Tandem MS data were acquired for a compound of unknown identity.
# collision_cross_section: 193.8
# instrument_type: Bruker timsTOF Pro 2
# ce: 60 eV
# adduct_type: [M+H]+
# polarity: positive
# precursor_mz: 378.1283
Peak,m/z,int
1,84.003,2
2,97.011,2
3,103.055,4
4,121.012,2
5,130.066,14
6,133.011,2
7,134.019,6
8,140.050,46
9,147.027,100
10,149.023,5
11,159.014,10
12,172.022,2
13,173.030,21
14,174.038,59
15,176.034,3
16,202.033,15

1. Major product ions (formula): 202.033 C11H8NOS+; 174.038 C10H8NS+; 173.030 C10H7NS+; 140.050 C10H6N+; 130.066 C9H8N+
2. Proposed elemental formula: C21H19N3O2S
3. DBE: 14
4. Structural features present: amide, lactam, benzene ring, pyridine, thiophene
5. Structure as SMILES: Cc1nc(-c2cccs2)ccc1C(=O)Nc1ccccc1N1CCCC1=O
